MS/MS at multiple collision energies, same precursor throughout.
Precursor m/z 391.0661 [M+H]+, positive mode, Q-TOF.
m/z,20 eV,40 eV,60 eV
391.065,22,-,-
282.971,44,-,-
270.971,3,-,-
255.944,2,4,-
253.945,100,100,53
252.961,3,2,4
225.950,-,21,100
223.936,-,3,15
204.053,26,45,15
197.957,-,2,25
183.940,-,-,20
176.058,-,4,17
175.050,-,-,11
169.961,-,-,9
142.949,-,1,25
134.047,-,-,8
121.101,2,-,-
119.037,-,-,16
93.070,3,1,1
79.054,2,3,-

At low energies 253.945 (C9H5BrNO3+) dominates the spectrum; 225.950 (C8H5BrNO2+) does so at high energies.
Q: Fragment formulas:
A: 282.971 C10H8BrN2O3+, 253.945 C9H5BrNO3+, 225.950 C8H5BrNO2+, 223.936 C8H3BrNO2+, 204.053 C10H8N2O3+, 197.957 C7H5BrNO+, 183.940 C6H3BrNO+, 176.058 C9H8N2O2+
Q: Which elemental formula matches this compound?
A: C18H19BrN2O3
Q: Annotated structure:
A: O=C1COc2cc(C(=O)N3CC(C4CC4)C3C3CC3)c(Br)cc2N1
